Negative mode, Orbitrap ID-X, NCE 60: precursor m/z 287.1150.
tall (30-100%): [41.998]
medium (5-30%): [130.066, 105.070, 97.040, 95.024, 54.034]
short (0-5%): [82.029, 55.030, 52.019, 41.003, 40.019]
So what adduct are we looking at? [M-H]-. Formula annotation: C14H16N4O3. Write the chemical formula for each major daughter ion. 130.066 C9H8N-; 95.024 C4H3N2O-; 41.998 CNO-. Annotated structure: Cc1cccc(C)c1CNC(=O)c1cn(CC(=O)O)nn1.
